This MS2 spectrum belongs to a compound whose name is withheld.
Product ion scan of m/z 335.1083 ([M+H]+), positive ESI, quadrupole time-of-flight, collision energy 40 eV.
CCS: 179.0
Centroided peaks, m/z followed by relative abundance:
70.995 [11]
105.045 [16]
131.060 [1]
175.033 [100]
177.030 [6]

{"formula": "C17H14N6S", "smiles": "c1(-n2cnnc2NCc2csc(-c3ccccn3)n2)ccccc1"}
